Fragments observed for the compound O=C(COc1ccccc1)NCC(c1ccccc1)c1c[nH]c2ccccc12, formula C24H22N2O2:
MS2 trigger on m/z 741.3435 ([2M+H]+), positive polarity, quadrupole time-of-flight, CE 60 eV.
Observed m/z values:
mz & I \\
220.112 & 100 \\
132.081 & 65 \\
254.117 & 30 \\
107.049 & 28 \\
120.081 & 12 \\
226.123 & 11 \\
197.095 & 5 \\
142.066 & 5 \\
103.054 & 5 \\
221.120 & 3 \\
